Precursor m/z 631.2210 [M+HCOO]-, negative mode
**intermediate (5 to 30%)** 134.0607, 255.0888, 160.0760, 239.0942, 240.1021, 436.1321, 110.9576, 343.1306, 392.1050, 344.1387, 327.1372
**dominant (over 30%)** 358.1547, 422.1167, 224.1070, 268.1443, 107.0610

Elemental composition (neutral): C32H34N4O5S. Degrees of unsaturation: 18. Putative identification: Orexin 2 Receptor Agonist. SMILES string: COc1ccc(-c2cccc(C(=O)N(C)C)c2)cc1S(=O)(=O)Nc1cccc(NCCNC(=O)c2cccc(C)c2)c1. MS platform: Orbitrap ID-X. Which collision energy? NCE 60%.
